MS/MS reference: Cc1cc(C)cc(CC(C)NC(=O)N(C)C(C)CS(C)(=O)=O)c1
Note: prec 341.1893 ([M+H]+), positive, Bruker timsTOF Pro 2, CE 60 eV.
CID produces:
{"mzs": [72.081, 79.055, 91.054, 95.017, 103.054, 104.062, 105.070, 107.085, 117.071, 119.086, 152.074], "intensities": [19, 2, 16, 47, 5, 5, 5, 2, 6, 100, 4], "annotation": ["C4H10N+", "", "C7H7+", "C2H7O2S+", "C8H7+", "C8H8+", "C8H9+", "C8H11+", "C9H9+", "C9H11+", "C5H14NO2S+"]}
Ion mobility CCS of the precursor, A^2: 177.5
